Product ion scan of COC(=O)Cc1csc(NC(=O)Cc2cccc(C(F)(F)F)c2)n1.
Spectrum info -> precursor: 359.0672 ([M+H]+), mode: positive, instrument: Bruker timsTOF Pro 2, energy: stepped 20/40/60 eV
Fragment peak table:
359.0682 55 C15H14F3N2O3S+
299.0468 30 C13H10F3N2OS+
173.0386 34
159.0421 56 C8H6F3+
141.0122 5 C5H5N2OS+
115.0128 6
113.0172 100 C4H5N2S+
109.0451 7 C7H6F+
CCS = 178.3
